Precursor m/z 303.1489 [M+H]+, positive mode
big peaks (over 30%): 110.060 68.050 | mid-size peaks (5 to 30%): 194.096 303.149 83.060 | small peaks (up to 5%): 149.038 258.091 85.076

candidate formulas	C12H22N4O3S (+1.2 ppm), C12H20ClFN6 (-1.9 ppm), C18H23O2P (-6.4 ppm); 31 CHNOPSFCl formulas within 10 ppm
formula	C12H22N4O3S
fragments	258.091 C10H16N3O3S+, 194.096 C6H16N3O2S+, 110.060 C6H8NO+, 83.060 C4H7N2+, 68.050 C4H6N+
smiles	Cc1onc(C)c1CN1CCN(S(=O)(=O)N(C)C)CC1
instrument	Bruker timsTOF Pro 2
collision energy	stepped 20/40/60 eV
ccs	165.4
